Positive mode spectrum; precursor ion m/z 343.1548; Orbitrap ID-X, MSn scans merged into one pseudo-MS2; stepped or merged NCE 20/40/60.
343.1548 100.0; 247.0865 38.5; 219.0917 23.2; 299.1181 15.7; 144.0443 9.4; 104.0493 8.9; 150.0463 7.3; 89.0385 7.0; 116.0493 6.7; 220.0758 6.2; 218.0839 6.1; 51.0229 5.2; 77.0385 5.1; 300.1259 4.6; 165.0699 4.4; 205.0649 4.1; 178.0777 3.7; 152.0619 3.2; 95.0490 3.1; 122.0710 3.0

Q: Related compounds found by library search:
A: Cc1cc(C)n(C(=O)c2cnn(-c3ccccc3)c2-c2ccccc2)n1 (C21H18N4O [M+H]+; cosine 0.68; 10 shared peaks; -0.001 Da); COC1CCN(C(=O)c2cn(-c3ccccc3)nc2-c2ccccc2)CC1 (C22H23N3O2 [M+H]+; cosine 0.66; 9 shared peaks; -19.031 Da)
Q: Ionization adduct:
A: [M+H]+
Q: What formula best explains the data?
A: C21H18N4O
Q: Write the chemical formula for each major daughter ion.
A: 247.0865 C16H11N2O+, 219.0917 C15H11N2+, 218.0839 C15H10N2+, 95.0490 C6H7O+, 77.0385 C6H5+
Q: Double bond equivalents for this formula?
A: 15
Q: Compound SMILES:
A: Cc1cc(C)n(-c2nc(-c3ccccc3)cc(-c3ccccc3O)n2)n1
